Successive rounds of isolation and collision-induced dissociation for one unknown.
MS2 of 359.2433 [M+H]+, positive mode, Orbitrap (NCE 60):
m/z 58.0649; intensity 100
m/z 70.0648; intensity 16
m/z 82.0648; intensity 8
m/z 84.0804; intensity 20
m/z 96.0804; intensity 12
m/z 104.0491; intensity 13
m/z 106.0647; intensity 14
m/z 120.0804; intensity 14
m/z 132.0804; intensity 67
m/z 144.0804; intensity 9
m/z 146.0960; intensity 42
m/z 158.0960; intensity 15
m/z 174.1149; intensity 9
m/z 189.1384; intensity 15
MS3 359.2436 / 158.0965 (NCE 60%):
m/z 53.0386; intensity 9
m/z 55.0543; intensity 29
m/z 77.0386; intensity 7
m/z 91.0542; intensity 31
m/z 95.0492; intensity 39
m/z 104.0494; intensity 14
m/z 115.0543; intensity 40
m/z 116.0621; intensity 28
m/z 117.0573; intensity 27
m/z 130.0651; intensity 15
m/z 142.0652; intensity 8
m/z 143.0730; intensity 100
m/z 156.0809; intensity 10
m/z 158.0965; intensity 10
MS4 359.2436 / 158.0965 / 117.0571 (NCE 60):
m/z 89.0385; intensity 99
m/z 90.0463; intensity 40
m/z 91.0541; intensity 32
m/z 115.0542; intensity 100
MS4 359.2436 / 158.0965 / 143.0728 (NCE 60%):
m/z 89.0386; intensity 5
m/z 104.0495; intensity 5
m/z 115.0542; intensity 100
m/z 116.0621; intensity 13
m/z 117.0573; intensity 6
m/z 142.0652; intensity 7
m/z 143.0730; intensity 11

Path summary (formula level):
C20H31N4O2+, minus C9H19N3O2 gives C11H12N+, minus C3H5 gives C8H7N+
C20H31N4O2+, minus C9H19N3O2 gives C11H12N+, minus CH3 gives C10H9N+
Q: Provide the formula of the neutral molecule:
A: C20H30N4O2
Q: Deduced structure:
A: CC(=O)NC1CCCN(C(=O)CN2CCCN(c3ccccc3)CC2)C1
